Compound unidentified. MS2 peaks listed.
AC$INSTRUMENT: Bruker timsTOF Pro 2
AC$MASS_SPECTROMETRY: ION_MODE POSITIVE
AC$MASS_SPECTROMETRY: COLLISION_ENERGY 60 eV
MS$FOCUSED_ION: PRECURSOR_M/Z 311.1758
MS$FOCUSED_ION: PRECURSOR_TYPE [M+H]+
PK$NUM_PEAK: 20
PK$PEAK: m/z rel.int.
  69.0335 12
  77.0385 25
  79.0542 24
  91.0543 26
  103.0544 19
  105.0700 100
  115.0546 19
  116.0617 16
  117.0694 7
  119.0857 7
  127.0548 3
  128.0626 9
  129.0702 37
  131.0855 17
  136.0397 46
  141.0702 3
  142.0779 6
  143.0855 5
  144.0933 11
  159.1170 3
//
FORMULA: C19H22N2O2
SMILES: Cc1ccc(C2CCCCN2C(=O)c2cc(C3CC3)on2)cc1
